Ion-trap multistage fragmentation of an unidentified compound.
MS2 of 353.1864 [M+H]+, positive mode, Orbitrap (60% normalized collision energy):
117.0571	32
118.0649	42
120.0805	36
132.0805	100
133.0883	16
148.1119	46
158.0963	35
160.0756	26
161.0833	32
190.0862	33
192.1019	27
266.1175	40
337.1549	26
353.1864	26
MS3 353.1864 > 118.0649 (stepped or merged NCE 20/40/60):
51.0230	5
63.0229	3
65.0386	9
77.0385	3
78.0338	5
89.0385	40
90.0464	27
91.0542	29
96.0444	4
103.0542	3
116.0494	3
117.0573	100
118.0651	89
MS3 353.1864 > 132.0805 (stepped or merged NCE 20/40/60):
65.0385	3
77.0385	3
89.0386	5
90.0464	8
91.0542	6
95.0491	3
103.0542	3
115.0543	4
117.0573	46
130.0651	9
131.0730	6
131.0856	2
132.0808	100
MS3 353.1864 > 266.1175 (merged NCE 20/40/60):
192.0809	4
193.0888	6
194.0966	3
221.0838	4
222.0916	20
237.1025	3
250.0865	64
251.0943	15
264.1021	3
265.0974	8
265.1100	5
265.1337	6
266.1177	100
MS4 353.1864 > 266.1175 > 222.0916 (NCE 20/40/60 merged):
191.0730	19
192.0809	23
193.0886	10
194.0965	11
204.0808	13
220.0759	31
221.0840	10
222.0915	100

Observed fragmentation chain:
C21H25N2O3+ -(C4H9NO)-> C17H16NO2+ -(C2H4O)-> C15H12NO+
{"formula": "C21H24N2O3", "class": "Organoheterocyclic compounds > Quinolines and derivatives > Aminoquinolines and derivatives", "smiles": "COc1cc2c(cc1OC)N1C(=O)CC34C=CCN5CCC2C(CC3)C514"}
